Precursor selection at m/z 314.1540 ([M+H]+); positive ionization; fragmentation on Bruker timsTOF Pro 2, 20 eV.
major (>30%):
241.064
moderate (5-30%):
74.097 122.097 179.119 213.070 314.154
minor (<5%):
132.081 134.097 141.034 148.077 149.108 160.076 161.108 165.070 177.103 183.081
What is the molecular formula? C14H23N3O3S. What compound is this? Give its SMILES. CCc1cccc(NC(=O)CNS(=O)(=O)N(C)C(C)C)c1.
